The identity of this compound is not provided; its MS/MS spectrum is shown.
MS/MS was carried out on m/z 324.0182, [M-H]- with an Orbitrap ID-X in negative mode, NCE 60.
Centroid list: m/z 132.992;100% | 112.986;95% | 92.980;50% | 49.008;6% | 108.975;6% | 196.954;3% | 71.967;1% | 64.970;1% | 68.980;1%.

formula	C11H13F2NO4S2
groups	carboxylic acid; sulfonamide; piperidine; thiophene
smiles	O=C(O)C1CCCCN1S(=O)(=O)c1cscc1C(F)F
